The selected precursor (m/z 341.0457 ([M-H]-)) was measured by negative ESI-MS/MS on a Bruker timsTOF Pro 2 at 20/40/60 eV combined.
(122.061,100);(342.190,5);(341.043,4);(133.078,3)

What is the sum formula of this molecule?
C15H16Cl2N2O3
Which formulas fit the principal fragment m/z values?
122.061 C7H8NO-
List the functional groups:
carboxylic acid, lactam, tertiary amine, benzene ring, pyrrolidine, aryl chloride
Translate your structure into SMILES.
O=C(O)C1CCN(C2CCN(c3ccc(Cl)cc3Cl)C2=O)C1
